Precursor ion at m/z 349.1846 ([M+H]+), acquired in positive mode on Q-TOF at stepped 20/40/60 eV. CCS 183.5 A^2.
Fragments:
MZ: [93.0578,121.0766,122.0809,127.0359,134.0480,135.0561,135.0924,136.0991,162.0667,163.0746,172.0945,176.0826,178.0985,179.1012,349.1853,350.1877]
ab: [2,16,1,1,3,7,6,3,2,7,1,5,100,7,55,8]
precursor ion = C18H23F2N4O+
fragments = 178.0985 C9H12N3O+; 176.0826 C9H10N3O+; 163.0746 C8H9N3O+; 135.0561 C7H7N2O+; 121.0766 C7H9N2+
formula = C18H22F2N4O
rdbe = 9
groups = aniline nitrogen; urea; benzene ring; pyridine; aryl fluoride
smiles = CCN(Cc1c(F)cccc1F)C(=O)NCc1ccc(N(C)C)nc1
name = 3-[(2,6-difluorophenyl)methyl]-1-{[6-(dimethylamino)pyridin-3-yl]methyl}-3-ethylurea
